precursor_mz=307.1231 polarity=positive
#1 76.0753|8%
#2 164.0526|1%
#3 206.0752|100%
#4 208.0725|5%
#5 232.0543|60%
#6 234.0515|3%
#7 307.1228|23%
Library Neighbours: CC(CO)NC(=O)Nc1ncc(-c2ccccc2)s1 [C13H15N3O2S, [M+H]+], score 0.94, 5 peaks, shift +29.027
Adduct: [M+H]+
Neutral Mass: 306.1150
Candidate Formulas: C14H15F5N2 (+0.9 ppm), C14H18N4O2S (+2.5 ppm), C17H20FO2P (-8.7 ppm); 41 CHNOPSFCl formulas within 10 ppm
Formula: C14H18N4O2S
Smiles: Cc1cc(C)cc(-c2nnc(NC(=O)NC(C)CO)s2)c1
Instrument: Bruker timsTOF Pro 2
Collision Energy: 20 eV
Ccs: 175.9
